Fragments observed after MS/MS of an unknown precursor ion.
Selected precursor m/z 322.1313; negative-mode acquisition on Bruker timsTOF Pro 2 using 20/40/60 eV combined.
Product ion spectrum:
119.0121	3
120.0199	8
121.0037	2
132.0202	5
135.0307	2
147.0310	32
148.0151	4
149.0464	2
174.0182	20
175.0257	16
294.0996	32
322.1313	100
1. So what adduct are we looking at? [M-H]-
2. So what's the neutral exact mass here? 323.1382
3. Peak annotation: 294.0996 C15H12N5O2-, 175.0257 C7H3N4O2-, 174.0182 C7H2N4O2-, 147.0310 C6H3N4O-, 120.0199 C5H2N3O-
4. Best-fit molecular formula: C17H17N5O2
5. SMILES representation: O=C(Cn1[nH]cc2c(=O)ncnc1-2)NC1(c2ccccc2)CCC1
